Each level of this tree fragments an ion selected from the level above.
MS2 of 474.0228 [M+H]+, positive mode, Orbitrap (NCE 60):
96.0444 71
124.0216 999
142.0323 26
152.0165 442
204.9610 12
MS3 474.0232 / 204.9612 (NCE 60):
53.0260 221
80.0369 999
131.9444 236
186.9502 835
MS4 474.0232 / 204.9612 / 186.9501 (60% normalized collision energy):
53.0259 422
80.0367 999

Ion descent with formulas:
C19H17BrN5O3S+, minus C14H11N3OS gives C5H6BrN2O2+, minus H2O gives C5H4BrN2O+
Q: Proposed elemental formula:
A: C19H16BrN5O3S
Q: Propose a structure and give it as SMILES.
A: Cn1ncc(Br)c1C(=O)Oc1cccc(C=NNC(=O)CSc2ccccn2)c1
